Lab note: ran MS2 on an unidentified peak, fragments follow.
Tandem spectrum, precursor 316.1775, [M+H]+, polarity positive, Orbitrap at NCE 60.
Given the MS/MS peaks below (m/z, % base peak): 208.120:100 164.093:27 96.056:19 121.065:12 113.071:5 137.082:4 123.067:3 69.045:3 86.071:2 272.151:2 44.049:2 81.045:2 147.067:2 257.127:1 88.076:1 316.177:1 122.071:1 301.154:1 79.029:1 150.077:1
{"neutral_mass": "315.1695", "precursor_ion": "C16H22N5O2+", "fragments": "208.120 C9H14N5O+, 164.093 C7H10N5+, 123.067 C5H7N4+, 121.065 C8H9O+", "diagnostic_ions": "121.065 = methoxybenzyl", "formula": "C16H21N5O2", "rdbe": "9", "groups": "methoxy; aniline nitrogen; benzene ring; morpholine; pyrimidine", "smiles": "COc1ccc(Cc2c(N)nc(N3CCOCC3)nc2N)cc1"}
